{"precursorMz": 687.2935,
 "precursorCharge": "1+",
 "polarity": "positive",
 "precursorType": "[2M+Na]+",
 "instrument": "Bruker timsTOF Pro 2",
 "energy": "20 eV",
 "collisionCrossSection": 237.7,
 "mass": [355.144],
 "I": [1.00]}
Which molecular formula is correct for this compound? C18H21FN2O3.
